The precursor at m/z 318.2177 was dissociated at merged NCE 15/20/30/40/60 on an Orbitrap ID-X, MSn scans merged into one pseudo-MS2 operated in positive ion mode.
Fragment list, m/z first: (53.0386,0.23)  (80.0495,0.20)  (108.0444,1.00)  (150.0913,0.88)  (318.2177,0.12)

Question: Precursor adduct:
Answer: [M+H]+
Question: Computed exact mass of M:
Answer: 317.2103
Question: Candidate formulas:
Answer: C18H27N3O2 (+0.3 ppm), C13H28ClN7 (+3.0 ppm), C15H28FN3O3 (-3.3 ppm), C13H27F4N3O (+4.4 ppm), C16H32NO3P (-4.9 ppm); 7 CHNOPSFCl formulas within 5 ppm
Question: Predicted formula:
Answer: C18H27N3O2
Question: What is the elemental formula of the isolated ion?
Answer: C18H28N3O2+
Question: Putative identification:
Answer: 1-CYCLOBUTANECARBONYL-4-[(6-PROPOXYPYRIDIN-3-YL)METHYL]PIPERAZINE
Question: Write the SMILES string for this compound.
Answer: CCCOc1ccc(CN2CCN(C(=O)C3CCC3)CC2)cn1
